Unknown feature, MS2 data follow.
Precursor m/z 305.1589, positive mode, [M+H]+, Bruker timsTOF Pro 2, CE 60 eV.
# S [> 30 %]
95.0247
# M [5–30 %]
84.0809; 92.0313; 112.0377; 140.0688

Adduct [M+H]+ -> M = 305.1589 - 1.0073 = 304.1516 Da
23 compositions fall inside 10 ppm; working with C13H19F3N4O (+1.7 ppm; RDBE 5).
Annotated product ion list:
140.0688 C5H9F3N+, loss of C8H11N3O
112.0377 C3H5F3N+, loss of C10H15N3O
95.0247 C4H3N2O+, loss of C9H17F3N2
92.0313 C3H4F2N+, loss of C10H16FN3O
84.0809 C5H10N+, loss of C8H10F3N3O
Substructures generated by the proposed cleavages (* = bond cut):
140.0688 *CN(CC)CC(F)(F)F
95.0247 *C(=O)c1cc[nH]n1
84.0809 *CC1CCN(*)C1
Assigned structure CCN(CC1CCN(C(=O)c2cc[nH]n2)C1)CC(F)(F)F; molecular formula C13H19F3N4O.
